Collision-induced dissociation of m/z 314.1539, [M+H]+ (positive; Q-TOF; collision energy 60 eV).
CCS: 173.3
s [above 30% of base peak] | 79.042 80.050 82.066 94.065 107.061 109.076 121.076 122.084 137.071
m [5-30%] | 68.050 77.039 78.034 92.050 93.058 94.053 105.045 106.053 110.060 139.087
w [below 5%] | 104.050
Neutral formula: C14H23N3O3S. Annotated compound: 6-(dimethylamino)-N-methyl-N-[2-(oxolan-2-yl)ethyl]pyridine-3-sulfonamide. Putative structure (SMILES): CN(C)c1ccc(S(=O)(=O)N(C)CCC2CCCO2)cn1.
